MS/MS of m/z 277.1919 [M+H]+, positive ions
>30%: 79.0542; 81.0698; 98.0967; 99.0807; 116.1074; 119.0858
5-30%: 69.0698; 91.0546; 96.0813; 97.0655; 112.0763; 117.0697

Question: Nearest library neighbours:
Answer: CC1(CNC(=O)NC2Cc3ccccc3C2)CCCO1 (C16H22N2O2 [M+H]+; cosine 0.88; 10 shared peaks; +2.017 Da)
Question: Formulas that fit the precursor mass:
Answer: C9H24N8S (+0.6 ppm), C14H29O3P (-2.9 ppm), C16H24N2O2 (+3.1 ppm), C13H28N2O2S (-9.1 ppm); 8 CHNOPSFCl formulas within 10 ppm
Question: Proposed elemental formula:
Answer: C16H24N2O2
Question: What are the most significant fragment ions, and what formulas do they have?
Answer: 119.0858 C9H11+; 116.1074 C6H14NO+; 99.0807 C6H11O+; 98.0967 C6H12N+; 91.0546 C7H7+; 81.0698 C6H9+; 79.0542 C6H7+; 69.0698 C5H9+
Question: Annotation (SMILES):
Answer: Cc1cccc(CCNC(=O)N2CCC(CCO)C2)c1
Question: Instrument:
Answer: Bruker timsTOF Pro 2
Question: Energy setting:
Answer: 40 eV
Question: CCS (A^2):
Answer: 165.0
